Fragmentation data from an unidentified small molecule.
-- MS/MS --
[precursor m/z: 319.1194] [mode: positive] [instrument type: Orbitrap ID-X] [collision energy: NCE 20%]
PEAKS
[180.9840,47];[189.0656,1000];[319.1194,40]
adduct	[M+H]+
formula	C18H14N4O2
smiles	COc1ccccc1-c1noc(-c2cc(-c3ccccc3)n[nH]2)n1
